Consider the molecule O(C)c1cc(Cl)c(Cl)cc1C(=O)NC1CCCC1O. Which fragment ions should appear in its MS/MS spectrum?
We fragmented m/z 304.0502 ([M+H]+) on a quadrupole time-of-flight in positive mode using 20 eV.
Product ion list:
202.967 : 1000 C8H5Cl2O2+
219.994 : 140 C8H8Cl2NO2+
286.040 : 281 C13H14Cl2NO2+
304.051 : 251 C13H16Cl2NO3+
Collision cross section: 165.0
